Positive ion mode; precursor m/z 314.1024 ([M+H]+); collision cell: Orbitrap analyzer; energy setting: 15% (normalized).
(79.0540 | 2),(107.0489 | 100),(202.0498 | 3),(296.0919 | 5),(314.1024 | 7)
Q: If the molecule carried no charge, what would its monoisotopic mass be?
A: 313.0950
Q: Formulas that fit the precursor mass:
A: C8H17FN5O5P (0.0 ppm), C17H15NO5 (+0.3 ppm), C12H18F3NO3S (-2.6 ppm), C14H16FNO6 (-3.3 ppm), C18H16FNOS (+4.7 ppm); 23 CHNOPSFCl formulas within 5 ppm
Q: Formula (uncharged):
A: C17H15NO5
Q: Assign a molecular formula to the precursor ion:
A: C17H16NO5+
Q: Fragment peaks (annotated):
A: 296.0919 C17H14NO4+, 107.0489 C7H7O+
Q: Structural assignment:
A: O=c1cc(C(=O)NCCC(O)c2ccco2)oc2ccccc12
